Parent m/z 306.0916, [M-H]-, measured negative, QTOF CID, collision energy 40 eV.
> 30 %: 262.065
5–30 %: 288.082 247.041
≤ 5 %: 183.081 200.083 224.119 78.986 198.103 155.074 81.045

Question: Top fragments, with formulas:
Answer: 288.082 C14H14N3O2S-, 262.065 C12H12N3O2S-
Question: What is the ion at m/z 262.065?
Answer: C12H12N3O2S-
Question: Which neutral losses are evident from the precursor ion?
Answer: H2O (water) to 288.082
Question: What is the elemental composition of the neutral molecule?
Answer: C14H17N3O3S
Question: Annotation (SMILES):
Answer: O=S(=O)(CC(C)O)c1nc(-c2ccc3c(c2)CCC3)n[nH]1
